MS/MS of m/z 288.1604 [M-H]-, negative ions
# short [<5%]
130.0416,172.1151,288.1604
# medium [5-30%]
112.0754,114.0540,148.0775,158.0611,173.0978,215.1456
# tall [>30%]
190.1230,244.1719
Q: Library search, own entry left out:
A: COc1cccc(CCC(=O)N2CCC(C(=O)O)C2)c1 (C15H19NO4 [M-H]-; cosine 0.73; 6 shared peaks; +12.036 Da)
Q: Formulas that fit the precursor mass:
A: C17H23NO3 (-0.4 ppm), C12H24ClN5O (+2.6 ppm), C10H23N7OS (-2.8 ppm); 12 CHNOPSFCl formulas within 10 ppm
Q: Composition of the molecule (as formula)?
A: C17H23NO3
Q: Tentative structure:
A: CC(C)C(Cc1ccccc1)C(=O)N1CCC(C(=O)O)C1
Q: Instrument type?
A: Bruker timsTOF Pro 2
Q: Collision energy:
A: 40 eV
Q: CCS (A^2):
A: 181.8
